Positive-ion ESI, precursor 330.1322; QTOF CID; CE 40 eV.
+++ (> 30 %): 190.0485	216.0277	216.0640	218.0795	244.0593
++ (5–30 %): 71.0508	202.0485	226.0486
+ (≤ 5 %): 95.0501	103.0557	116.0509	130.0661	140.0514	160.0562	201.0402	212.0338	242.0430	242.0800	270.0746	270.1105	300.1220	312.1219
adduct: [M+H]+
candidate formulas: C13H28ClNO2S2 (-0.2 ppm), C16H18F3NO3 (+3.2 ppm), C19H17F2NO2 (+6.6 ppm), C15H20FNO6 (-7.7 ppm); 48 CHNOPSFCl formulas within 10 ppm
formula: C16H18F3NO3
fragments: 244.0593 C11H9F3NO2+, 226.0486 C11H7F3NO+, 218.0795 C10H11F3NO+, 216.0640 C10H9F3NO+, 216.0277 C9H5F3NO2+, 202.0485 C9H7F3NO+, 190.0485 C8H7F3NO+, 71.0508 C4H7O+
smiles: O=C(CC1CCCO1)N1CCCc2cc(OC(F)(F)F)ccc21
